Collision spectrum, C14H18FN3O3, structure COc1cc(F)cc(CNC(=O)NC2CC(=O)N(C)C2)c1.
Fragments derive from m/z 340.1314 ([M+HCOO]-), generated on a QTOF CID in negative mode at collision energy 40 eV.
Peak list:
  x = 198.071, i = 79
  x = 197.073, i = 999, label = C9H10FN2O2-
  x = 180.043, i = 62
  x = 165.034, i = 53
  x = 165.021, i = 143
  x = 150.037, i = 75, label = C8H5FNO-
  x = 150.022, i = 245
  x = 139.044, i = 55, label = C7H6FNO-
  x = 139.040, i = 55
  x = 135.034, i = 51
  x = 125.041, i = 733, label = C7H6FO-
  x = 124.056, i = 49, label = C7H7FN-
  x = 122.024, i = 99, label = C6H4NO2-
  x = 110.019, i = 85
  x = 108.056, i = 120, label = C5H6N3-
  x = 107.041, i = 77
  x = 106.031, i = 286
  x = 96.045, i = 401, label = C5H6NO-
  x = 94.027, i = 135
  x = 81.043, i = 58
CCS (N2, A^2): 180.5
